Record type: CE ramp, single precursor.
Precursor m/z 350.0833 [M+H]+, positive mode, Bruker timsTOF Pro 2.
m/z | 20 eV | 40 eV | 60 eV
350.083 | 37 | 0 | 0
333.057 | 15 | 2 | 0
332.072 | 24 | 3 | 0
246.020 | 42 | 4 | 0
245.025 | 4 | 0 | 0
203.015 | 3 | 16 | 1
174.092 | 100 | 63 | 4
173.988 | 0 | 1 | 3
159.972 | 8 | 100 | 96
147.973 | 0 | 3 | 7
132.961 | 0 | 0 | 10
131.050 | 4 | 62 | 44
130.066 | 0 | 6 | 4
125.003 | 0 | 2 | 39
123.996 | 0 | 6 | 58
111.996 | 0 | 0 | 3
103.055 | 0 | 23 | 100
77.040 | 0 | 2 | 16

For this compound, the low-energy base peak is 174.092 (C11H12NO+) and the high-energy base peak is 103.055 (C8H7+).
fragments: 333.057 C17H15Cl2N2O+, 332.072 C17H16Cl2N3+, 246.020 C9H10Cl2N3O+, 203.015 C8H9Cl2N2+, 174.092 C11H12NO+, 159.972 C6H4Cl2N+, 131.050 C9H7O+, 123.996 C6H3ClN+
formula: C17H17Cl2N3O
smiles: O=C1CC(c2ccccc2)N(Cc2ncc(Cl)cc2Cl)CCN1
name: 1-[(3,5-dichloropyridin-2-yl)methyl]-7-phenyl-1,4-diazepan-5-one
